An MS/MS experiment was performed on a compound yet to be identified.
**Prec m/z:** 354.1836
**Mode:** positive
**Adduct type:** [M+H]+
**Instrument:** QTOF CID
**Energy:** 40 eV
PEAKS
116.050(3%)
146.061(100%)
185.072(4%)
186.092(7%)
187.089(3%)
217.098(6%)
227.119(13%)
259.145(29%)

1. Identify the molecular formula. C20H23N3O3
2. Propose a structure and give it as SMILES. COc1cc(CN2CC(OC)CC2COc2cccnc2)ccc1C#N
3. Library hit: 2-methoxy-4-{[(2S,4R)-4-methoxy-2-[(pyridin-3-yloxy)methyl]pyrrolidin-1-yl]methyl}benzonitrile
